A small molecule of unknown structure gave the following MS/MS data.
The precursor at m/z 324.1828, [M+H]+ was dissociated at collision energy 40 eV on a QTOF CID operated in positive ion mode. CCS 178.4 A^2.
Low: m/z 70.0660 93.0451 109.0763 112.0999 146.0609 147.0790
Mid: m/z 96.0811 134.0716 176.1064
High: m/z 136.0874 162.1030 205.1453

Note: [M+H]+ assumed; M = 324.1828 - 1.0073 = 323.1755 Da.
Elemental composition C18H21N5O (+2.8 ppm, RDBE 11), picked from 21 formulas within 10 ppm.
Product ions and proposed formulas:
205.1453 C11H17N4+, loss of C7H5NO
162.1030 C9H12N3+, loss of C9H10N2O
136.0874 C7H10N3+, loss of C11H12N2O
134.0716 C7H8N3+, loss of C11H14N2O
96.0811 C6H10N+, loss of C12H12N4O
Product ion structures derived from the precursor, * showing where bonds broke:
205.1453 *C(C)N1CCN(c2nccnc2C)CC1
162.1030 *CCN(CC*)c1nccnc1C
The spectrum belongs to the C18H21N5O compound Cc1nccnc1N1CCN(C(C)c2nc3ccccc3o2)CC1.
